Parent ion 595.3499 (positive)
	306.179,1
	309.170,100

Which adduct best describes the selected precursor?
[2M+Na]+
Q: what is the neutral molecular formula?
C16H22N4O
What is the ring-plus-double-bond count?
8
Which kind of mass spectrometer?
Bruker timsTOF Pro 2
CE:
stepped 20/40/60 eV
Collision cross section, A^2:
241.9
